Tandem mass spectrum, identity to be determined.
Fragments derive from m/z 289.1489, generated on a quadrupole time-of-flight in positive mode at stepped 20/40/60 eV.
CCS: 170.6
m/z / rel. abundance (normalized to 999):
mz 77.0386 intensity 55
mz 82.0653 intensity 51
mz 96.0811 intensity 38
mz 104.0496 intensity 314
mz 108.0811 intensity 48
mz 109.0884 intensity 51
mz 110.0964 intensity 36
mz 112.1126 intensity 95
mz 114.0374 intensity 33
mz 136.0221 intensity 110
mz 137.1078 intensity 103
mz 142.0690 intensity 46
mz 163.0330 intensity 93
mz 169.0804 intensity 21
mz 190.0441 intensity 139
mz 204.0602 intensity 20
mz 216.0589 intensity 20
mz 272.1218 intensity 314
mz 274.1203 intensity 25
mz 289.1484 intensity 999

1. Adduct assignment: [M+H]+
2. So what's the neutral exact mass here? 288.1409
3. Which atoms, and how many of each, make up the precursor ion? C15H21N4S+
4. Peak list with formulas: 272.1218 C15H18N3S+, 190.0441 C9H8N3S+, 163.0330 C8H7N2S+, 112.1126 C7H14N+, 77.0386 C6H5+
5. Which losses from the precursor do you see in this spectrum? H3N (ammonia) to 272.1218
6. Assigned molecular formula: C15H20N4S
7. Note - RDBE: 8
8. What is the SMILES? NCCC1CCN(c2nc(-c3ccccc3)ns2)CC1
